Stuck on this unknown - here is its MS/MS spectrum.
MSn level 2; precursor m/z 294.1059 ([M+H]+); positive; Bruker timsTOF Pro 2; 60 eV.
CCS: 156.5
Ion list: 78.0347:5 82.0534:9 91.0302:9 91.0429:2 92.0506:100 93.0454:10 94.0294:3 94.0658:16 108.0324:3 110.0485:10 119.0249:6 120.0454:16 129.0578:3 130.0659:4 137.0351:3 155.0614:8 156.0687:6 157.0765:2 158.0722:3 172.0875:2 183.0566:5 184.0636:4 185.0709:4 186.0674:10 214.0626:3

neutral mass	293.0976
precursor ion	C14H14F2N3O2+
formula	C14H13F2N3O2
rdbe	9
groups	amide, pyridine
smiles	Cc1ncccc1C(=O)Nc1cccc(OCC(F)F)n1
